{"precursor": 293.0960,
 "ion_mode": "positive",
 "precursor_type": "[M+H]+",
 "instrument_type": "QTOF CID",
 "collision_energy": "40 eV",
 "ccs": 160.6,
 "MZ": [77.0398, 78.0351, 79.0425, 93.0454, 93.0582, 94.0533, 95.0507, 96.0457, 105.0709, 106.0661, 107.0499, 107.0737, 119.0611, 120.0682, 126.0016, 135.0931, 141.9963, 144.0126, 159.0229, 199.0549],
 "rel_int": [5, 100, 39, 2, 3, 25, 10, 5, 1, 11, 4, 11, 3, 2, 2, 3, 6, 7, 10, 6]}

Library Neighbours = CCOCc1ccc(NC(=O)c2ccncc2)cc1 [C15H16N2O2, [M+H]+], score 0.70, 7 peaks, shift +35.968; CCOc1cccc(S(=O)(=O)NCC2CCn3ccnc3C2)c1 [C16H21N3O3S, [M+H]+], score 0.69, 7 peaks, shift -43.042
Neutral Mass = 292.0882
Formula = C14H16N2O3S
Rdbe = 8
Groups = sulfonamide; benzene ring; pyridine
Smiles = c1ncccc1S(=O)(=O)NCC(C)Oc1ccccc1
